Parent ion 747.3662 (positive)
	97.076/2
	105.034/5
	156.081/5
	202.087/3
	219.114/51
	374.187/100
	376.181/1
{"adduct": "[2M+H]+", "formula": "C23H23N3O2", "diagnostic_ions": "105.034 = benzoyl", "rdbe": "14", "smiles": "O=C(NC1(c2ccc(C#N)cc2)CCC1)C1CCN(C(=O)c2ccccc2)C1", "instrument": "Bruker timsTOF Pro 2", "collision_energy": "40 eV", "ccs": "263.5"}
